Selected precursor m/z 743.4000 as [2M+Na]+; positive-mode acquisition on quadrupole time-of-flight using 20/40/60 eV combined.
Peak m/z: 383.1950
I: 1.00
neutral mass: 360.2049
formula: C20H28N2O4
